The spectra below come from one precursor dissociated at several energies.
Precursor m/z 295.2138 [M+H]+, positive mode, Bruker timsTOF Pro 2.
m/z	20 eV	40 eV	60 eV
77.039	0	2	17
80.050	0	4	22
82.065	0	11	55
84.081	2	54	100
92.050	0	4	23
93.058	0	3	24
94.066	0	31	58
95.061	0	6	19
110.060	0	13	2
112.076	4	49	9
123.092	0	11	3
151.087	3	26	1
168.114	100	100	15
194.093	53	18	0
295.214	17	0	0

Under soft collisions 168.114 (C8H14N3O+) leads; under hard collisions 84.081 (C5H10N+) leads.
FORMULA	C15H26N4O2
SMILES	CCC(CC)CNC(=O)N1CCC(c2nc(C)no2)CC1
